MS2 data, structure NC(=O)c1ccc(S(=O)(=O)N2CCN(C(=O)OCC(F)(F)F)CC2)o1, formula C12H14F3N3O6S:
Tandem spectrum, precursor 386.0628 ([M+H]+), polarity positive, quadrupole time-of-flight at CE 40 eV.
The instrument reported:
> 95.0131 9 C5H3O2+
> 98.0234 14 C4H4NO2+
> 112.0630 8 C5H8N2O+
> 138.0190 100
> 149.0713 19
> 173.9863 37
> 205.0616 8
> 221.0065 10
Ion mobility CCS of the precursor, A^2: 170.1
